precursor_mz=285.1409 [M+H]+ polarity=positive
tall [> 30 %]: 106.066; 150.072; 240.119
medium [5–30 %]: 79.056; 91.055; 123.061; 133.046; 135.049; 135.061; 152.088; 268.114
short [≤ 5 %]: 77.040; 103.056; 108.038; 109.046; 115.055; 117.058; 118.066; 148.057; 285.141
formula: C17H17FN2O
smiles: NC(C(=O)N1CCc2ccc(F)cc2C1)c1ccccc1
instrument: Bruker timsTOF Pro 2
collision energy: stepped 20/40/60 eV
